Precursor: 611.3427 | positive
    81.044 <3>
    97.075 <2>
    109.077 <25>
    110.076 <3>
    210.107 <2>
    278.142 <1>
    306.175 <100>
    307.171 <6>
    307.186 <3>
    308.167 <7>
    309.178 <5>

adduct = [2M+H]+
formula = C15H23N5S
smiles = CCn1nccc1CNc1nnc(CC2CCCCC2)s1
instrument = Bruker timsTOF Pro 2
collision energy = 20/40/60 eV combined
ccs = 256.3
